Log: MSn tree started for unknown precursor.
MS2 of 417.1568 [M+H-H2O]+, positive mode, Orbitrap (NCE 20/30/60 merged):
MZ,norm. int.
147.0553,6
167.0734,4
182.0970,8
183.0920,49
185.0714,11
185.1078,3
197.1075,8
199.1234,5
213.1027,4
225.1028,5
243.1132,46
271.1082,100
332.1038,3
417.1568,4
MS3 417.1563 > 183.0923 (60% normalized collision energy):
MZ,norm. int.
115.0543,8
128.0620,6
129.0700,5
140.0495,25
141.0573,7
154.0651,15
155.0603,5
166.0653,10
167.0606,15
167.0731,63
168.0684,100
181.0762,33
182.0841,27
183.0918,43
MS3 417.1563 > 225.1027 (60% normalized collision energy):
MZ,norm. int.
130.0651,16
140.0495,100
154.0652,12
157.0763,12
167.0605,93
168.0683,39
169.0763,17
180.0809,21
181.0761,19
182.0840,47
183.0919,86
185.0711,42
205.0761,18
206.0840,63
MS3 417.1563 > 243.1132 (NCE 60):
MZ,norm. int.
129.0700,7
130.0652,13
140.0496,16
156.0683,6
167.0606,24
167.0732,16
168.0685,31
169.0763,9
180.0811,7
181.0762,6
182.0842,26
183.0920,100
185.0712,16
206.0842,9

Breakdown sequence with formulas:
C23H21N4O4+ -(C11H10N2O4)-> C12H11N2+
C23H21N4O4+ -(C9H8N2O3)-> C14H13N2O+
C23H21N4O4+ -(C9H6N2O2)-> C14H15N2O2+
Top-ranked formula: C23H22N4O5
Chemotaxonomic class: Organoheterocyclic compounds > Diazanaphthalenes > Benzodiazines
Can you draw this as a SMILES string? CC1(C)NC2N(C1=O)c1ccccc1C2(O)CC(C(=O)O)n1cnc2ccccc2c1=O
Structure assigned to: Tryptoquivaline Q
